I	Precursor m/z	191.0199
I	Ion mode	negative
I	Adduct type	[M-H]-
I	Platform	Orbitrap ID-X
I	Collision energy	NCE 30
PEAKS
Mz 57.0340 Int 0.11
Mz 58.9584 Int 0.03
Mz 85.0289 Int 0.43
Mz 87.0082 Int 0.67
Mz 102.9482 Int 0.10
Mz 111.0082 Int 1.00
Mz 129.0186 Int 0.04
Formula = C6H8O7
Class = Carboxylic acids and derivatives / Tricarboxylic acids and derivatives
Np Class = Fatty acids > Fatty Acids and Conjugates
Name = citric acid
Smiles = O=C(O)CC(O)(CC(=O)O)C(=O)O
Reported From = Caenorhabditis elegans, Aronia melanocarpa, Vaccinium macrocarpon and others
